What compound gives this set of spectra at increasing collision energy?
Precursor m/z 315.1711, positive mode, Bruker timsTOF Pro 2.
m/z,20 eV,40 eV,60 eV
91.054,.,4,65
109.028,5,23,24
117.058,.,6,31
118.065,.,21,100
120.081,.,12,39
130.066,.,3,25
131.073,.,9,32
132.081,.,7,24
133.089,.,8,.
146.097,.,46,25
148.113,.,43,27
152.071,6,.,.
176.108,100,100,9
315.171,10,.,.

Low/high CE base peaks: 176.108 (C11H14NO+) / 118.065 (C8H8N+).
- State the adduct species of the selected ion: [M+H]+
- Which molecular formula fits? C18H22N2O3
- Structure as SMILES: Cc1ccc(C(=O)N(C)Cc2ccccc2N2CCOCC2)o1
